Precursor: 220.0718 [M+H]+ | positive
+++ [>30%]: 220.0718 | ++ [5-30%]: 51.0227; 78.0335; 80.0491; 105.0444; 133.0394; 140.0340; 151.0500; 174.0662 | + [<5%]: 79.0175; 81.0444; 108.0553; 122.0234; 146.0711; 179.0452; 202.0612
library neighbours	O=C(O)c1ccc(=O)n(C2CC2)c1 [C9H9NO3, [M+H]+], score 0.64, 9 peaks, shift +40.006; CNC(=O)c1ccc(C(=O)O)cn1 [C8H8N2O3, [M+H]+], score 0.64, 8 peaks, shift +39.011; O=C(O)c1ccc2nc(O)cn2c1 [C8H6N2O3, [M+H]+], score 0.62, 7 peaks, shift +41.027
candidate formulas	C10H9N3O3 (+0.6 ppm), C7H13ClF3NO (+3.4 ppm), C5H10ClN7O (+4.5 ppm); 7 CHNOPSFCl formulas within 5 ppm
formula	C10H9N3O3
fragments	202.0612 C10H8N3O2+, 174.0662 C9H8N3O+, 140.0340 C6H6NO3+, 122.0234 C6H4NO2+, 81.0444 C4H5N2+, 80.0491 C5H6N+, 79.0175 C5H3O+, 78.0335 C5H4N+
groups	carboxylic acid, pyridine, pyrazole
smiles	c1(C(=O)O)ccc(=O)n(-c2cnn(C)c2)c1
instrument	Orbitrap ID-X
collision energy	NCE 20/45/60 merged
